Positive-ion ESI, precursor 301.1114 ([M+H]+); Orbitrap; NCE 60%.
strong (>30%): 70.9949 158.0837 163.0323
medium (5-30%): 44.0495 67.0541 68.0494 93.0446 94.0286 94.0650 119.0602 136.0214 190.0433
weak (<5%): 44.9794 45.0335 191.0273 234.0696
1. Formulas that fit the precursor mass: C15H16N4OS (-1.2 ppm), C16H22Cl2O (-2.2 ppm), C9H19Cl2FN6 (+3.0 ppm), C10H19F2N2O4P (-3.1 ppm); 18 CHNOPSFCl formulas within 5 ppm
2. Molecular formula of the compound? C15H16N4OS
3. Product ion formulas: 190.0433 C9H8N3S+, 163.0323 C8H7N2S+, 94.0650 C6H8N+, 68.0494 C4H6N+, 44.0495 C2H6N+
4. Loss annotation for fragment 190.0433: C6H9NO
5. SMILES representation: O=C(Cc1csc(-n2cccc2)n1)NCCn1cccc1
6. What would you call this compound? N-[2-(1H-pyrrol-1-yl)ethyl]-2-[2-(1H-pyrrol-1-yl)-1,3-thiazol-4-yl]acetamide
